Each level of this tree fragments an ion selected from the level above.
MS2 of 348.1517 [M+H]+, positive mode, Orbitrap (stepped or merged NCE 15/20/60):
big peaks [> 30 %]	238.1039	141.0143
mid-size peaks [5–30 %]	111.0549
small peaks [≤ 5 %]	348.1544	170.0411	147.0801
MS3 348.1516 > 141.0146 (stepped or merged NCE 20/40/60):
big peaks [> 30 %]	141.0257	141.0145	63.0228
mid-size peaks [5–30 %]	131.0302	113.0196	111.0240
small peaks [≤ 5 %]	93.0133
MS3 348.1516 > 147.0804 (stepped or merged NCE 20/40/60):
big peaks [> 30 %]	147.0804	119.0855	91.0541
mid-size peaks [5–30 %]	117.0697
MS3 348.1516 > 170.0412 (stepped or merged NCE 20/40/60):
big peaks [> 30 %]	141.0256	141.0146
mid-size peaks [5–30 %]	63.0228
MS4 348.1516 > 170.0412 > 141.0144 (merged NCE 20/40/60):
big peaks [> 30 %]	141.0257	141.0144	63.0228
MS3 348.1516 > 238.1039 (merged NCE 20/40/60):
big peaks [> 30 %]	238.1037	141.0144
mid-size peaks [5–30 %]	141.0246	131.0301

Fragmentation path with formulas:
C18H20F2N3O2+ -(C11H17N3O)-> C7H3F2O+
C18H20F2N3O2+ -(C10H14N2O)-> C8H6F2NO+ -(CH3N)-> C7H3F2O+
C18H20F2N3O2+ -(C5H6N2O)-> C13H14F2NO+
1. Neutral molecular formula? C18H19F2N3O2
2. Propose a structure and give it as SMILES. c1(OCC2CCN(C(=O)c3ccc(F)cc3F)CC2)ccc(C)nn1
